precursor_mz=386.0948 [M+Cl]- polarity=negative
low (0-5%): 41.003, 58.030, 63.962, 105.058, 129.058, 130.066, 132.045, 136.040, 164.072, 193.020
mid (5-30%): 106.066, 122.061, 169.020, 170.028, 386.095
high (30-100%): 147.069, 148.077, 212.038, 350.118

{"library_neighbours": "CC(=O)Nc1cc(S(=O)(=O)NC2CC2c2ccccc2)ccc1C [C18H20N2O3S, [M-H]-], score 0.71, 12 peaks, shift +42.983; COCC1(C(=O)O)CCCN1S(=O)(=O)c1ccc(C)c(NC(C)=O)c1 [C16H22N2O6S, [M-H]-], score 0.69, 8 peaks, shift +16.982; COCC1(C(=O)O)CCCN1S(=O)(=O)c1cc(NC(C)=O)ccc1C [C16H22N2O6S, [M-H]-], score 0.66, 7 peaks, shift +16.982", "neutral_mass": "351.1253", "candidate_formulas": "C16H21N3O4S (+0.3 ppm), C19H18ClN5 (+0.9 ppm), C12H25F3NO3PS (+2.6 ppm); 41 CHNOPSFCl formulas within 5 ppm", "formula": "C16H21N3O4S", "smiles": "C1CN(S(=O)(=O)c2ccc(C)c(NC(C)=O)c2)CC(=O)N1C1CC1", "instrument": "Orbitrap ID-X, MSn scans merged into one pseudo-MS2", "collision_energy": "merged NCE 15/20/40/60"}
